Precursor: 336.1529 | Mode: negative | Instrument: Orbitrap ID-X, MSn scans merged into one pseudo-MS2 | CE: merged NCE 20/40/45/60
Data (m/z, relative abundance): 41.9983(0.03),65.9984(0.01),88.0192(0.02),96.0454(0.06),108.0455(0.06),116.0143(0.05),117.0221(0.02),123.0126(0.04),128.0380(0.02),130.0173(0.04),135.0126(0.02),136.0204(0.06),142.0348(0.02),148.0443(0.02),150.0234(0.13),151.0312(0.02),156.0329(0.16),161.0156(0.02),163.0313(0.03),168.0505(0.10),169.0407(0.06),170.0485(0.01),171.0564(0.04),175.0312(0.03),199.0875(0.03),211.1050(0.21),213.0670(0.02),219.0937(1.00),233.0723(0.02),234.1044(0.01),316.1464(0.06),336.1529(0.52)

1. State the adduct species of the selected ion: [M-H]-
2. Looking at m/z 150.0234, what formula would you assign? C7H3FN2O-
3. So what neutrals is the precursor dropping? FH (hydrogen fluoride) to 316.1464
4. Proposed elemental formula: C17H21F2N3O2
5. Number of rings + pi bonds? 8
6. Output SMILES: O=C1CCCC(C(=O)Nc2cc(F)c(F)cc2N2CCCCC2)N1
